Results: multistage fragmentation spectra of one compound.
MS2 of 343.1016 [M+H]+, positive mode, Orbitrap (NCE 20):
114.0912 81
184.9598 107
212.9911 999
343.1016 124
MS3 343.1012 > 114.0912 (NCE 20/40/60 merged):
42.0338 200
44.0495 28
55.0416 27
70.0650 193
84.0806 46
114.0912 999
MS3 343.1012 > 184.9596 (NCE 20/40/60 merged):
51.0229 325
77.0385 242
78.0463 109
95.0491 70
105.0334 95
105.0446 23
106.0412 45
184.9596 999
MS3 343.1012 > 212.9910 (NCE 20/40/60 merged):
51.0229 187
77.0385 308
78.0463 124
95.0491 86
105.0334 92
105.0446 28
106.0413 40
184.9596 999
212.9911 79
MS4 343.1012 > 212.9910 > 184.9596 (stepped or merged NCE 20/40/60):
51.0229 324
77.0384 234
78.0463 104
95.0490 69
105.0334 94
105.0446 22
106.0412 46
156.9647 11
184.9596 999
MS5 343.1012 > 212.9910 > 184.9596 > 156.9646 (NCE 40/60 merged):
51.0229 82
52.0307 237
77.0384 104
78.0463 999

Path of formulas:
C15H24BrN2O2+ -(C9H12BrNO)-> C6H12NO+
C15H24BrN2O2+ -(C8H18N2O)-> C7H6BrO+
C15H24BrN2O2+ -(C6H14N2O)-> C9H10BrO+ -(C2H4)-> C7H6BrO+ -(CO)-> C6H6Br+
Write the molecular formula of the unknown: C15H23BrN2O2
Propose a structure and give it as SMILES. CCOc1ccc(CNCCN2CCOCC2)cc1Br
